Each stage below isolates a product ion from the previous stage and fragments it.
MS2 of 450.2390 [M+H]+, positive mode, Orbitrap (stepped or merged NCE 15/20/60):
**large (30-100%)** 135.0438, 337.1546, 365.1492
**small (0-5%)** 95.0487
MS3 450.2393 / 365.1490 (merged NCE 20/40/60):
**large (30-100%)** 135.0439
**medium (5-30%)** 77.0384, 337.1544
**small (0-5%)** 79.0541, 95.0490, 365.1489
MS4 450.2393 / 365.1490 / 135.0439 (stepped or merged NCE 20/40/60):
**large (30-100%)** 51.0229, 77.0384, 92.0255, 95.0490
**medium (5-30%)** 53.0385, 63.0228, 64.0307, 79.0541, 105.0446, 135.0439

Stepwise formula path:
C26H32N3O4+, minus C5H11N gives C21H21N2O4+, minus C13H14N2O2 gives C8H7O2+
Question: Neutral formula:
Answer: C26H31N3O4
Question: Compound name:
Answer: N-[2-(2-METHOXYBENZOYL)-3-(PIPERIDINE-1-CARBONYL)-1,2,3,4-TETRAHYDROISOQUINOLIN-7-YL]PROPANAMIDE
Question: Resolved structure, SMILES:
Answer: c1ccc(C(=O)N2Cc3cc(NC(=O)CC)ccc3CC2C(=O)N2CCCCC2)c(OC)c1
